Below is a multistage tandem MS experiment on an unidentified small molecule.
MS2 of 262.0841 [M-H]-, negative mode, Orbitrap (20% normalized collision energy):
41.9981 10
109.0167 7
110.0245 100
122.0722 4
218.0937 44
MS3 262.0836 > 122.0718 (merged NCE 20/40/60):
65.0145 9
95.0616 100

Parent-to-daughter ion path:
C12H12N3O4- -(C6H4O4)-> C6H8N3-
What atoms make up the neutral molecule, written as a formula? C12H13N3O4
In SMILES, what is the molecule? Cc1c(CNC(=O)c2ccc(C(=O)O)o2)cnn1C
